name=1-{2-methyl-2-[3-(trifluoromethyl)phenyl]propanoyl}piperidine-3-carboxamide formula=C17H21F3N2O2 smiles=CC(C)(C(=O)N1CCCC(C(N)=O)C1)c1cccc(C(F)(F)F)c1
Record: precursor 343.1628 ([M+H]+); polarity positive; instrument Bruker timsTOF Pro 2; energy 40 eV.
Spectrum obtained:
84.0814   7 (C5H10N+)
112.0764   9 (C6H10NO+)
129.1030   6 (C6H13N2O+)
159.0423   53
187.0734   100 (C10H10F3+)
298.1417   2 (C16H19F3NO+)
